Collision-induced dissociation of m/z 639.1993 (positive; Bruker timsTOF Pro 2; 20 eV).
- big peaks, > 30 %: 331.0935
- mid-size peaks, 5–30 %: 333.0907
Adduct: [2M+Na]+
Formula: C14H17ClN4O2
